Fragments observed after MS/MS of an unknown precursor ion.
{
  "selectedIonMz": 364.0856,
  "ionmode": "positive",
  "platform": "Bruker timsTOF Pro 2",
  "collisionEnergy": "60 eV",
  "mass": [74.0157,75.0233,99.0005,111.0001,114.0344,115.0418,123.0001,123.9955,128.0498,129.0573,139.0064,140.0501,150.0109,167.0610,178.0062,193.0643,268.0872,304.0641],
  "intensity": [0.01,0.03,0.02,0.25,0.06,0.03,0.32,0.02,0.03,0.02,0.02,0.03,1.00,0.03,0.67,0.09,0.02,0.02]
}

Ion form [M+H]+; neutral M computed as 364.0856 - 1.0073 = 363.0783.
115 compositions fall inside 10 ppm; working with C20H14ClN3O2 (+2.4 ppm; RDBE 15).
Fragment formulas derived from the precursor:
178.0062 C9H5ClNO+, loss of C11H10N2O
167.0610 C11H7N2+, loss of C9H8ClNO2
150.0109 C8H5ClN+, loss of C12H10N2O2
140.0501 C10H6N+, loss of C10H9ClN2O2
128.0498 C9H6N+, loss of C11H9ClN2O2
111.0001 C6H4Cl+, loss of C14H11N3O2
Our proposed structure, Cc1onc(-c2ccccc2Cl)c1C(=O)Nc1cccc2cccnc12, matches the formula C20H14ClN3O2.
